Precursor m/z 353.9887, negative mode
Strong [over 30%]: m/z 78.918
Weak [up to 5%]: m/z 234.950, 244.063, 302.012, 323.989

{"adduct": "[M-H]-", "formula": "C16H10BrN3O2", "groups": "benzene ring; indole; aryl bromide", "smiles": "O=Nc1c(-c2c(O)[nH]c3cc(Br)ccc23)[nH]c2ccccc12", "instrument": "Orbitrap ID-X", "collision_energy": "NCE 60%"}
